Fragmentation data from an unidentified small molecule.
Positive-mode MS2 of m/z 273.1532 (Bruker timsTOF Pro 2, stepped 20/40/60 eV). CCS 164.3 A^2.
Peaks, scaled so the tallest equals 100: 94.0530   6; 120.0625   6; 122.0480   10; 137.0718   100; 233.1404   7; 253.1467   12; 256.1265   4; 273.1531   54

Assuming [M+H]+, what neutral mass results? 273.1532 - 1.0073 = 272.1459 Da.
The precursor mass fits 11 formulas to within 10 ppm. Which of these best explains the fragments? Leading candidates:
C14H22ClFN2 +1.4 ppm, 7%
C12H18F2N4O +3.9 ppm, 95%
C11H20N4O4 -9.3 ppm, 80%
The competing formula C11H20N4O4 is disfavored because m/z 253.1467, explained by C12H18F2N4O as C12H18FN4O+, is not a subformula ion of it.
Top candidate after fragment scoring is C12H18F2N4O at +3.9 ppm with RDBE 5.
The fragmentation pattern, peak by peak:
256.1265 C12H16F2N3O+, loss of ammonia (H3N)
253.1467 C12H18FN4O+, loss of hydrogen fluoride (FH)
233.1404 C12H17N4O+, loss of F2H2
137.0718 C7H9N2O+, loss of C5H10F2N2
122.0480 C6H6N2O+, loss of C6H13F2N2
120.0625 C5H8F2N+, loss of C7H11N3O
94.0530 C5H6N2+, loss of C7H13F2N2O
Fragmentation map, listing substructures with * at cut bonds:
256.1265 *CCC(F)(F)C(C*)NC(=O)c1cc(C(C)C)[nH]n1
233.1404 *C1(*)CCNCC1NC(=O)c1cc(C(C)C)[nH]n1
137.0718 *C(=O)c1cc(C(C)C)[nH]n1
120.0625 *C1CNCCC1(F)F
Match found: C12H18F2N4O / FC1(F)CCNCC1NC(=O)c1cc(C(C)C)[nH]n1
